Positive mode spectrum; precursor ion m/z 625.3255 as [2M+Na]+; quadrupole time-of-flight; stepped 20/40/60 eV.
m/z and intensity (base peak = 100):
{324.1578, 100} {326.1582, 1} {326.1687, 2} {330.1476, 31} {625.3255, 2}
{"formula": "C18H23NO3", "fragments": "324.1578 C18H23NNaO3+"}
